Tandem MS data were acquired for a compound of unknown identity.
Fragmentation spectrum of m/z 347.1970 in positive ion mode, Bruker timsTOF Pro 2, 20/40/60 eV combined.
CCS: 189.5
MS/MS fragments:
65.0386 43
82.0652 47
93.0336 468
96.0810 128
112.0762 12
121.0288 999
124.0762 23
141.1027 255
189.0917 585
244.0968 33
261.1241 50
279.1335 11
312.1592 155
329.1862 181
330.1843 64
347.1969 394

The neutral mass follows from [M+H]+ as 347.1970 - 1.0073 = 346.1897 Da.
Taking C19H26N2O4 from the 39 candidates at 10 ppm (+1.3 ppm error, RDBE 8).
Fragment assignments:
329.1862 C19H25N2O3+, loss of water (H2O)
189.0917 C12H13O2+, loss of C7H14N2O2
141.1027 C7H13N2O+, loss of C12H14O3
121.0288 C7H5O2+, loss of C12H22N2O2
93.0336 C6H5O+, loss of C13H22N2O3
Pieces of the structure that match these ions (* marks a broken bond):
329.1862 *C1(CC(N)=O)CCCN(C(=O)c2cccc(OC3CCCC3)c2)C1
189.0917 *C(=O)c1cccc(OC2CCCC2)c1
141.1027 *N1CCCC(*)(CC(N)=O)C1
121.0288 *Oc1cccc(C(*)=O)c1
On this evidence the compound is 2-{1-[3-(cyclopentyloxy)benzoyl]-3-hydroxypiperidin-3-yl}acetamide (C19H26N2O4), SMILES C1CCC(Oc2cccc(C(=O)N3CCCC(O)(CC(N)=O)C3)c2)C1.
